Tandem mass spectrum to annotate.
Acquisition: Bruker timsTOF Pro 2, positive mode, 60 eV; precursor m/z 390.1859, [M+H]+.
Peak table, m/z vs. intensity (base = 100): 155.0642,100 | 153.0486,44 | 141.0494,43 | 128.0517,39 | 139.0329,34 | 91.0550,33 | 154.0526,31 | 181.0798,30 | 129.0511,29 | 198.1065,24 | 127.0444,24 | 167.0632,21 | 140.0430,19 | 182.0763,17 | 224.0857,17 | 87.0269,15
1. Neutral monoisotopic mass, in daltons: 389.1773
2. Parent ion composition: C20H28N3O3S+
3. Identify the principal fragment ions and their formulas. 155.0642 C7H11N2S+; 153.0486 C7H9N2S+; 141.0494 C6H9N2S+
4. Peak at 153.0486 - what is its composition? C7H9N2S+
5. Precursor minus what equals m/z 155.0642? C13H17NO3
6. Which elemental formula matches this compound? C20H27N3O3S
7. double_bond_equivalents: 9
8. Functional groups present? amide, alcohol, aniline nitrogen, benzene ring, piperazine, thiazole
9. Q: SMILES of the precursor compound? CCc1cnc(N2CCN(C(=O)C(Oc3ccccc3)C(C)(C)O)CC2)s1
